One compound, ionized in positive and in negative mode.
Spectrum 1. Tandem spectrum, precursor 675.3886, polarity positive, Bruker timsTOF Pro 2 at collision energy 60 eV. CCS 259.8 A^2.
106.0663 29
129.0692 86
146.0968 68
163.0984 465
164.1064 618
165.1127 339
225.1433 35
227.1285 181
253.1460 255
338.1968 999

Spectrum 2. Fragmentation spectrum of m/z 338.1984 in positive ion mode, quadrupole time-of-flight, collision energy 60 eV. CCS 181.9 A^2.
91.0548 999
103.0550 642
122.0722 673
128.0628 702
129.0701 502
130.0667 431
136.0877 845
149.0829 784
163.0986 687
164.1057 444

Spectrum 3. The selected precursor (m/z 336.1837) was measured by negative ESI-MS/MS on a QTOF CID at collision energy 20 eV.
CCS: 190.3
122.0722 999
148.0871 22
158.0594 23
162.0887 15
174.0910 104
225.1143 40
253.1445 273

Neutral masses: 337.1907 from 675.3886 as [2M+H]+; 337.1911 from 338.1984 as [M+H]+; 337.1910 from 336.1837 as [M-H]-.
FORMULA: C19H23N5O
FRAGMENTS: from the [2M+H]+ precursor, 338.1968 C19H24N5O+; 253.1460 C15H17N4+; 227.1285 C13H15N4+; 165.1127 C8H13N4+; 163.0984 C8H11N4+
SMILES: n1nc(C2CC2)n2c1CN(C(C(=O)NC1CC1)c1ccccc1)CC2
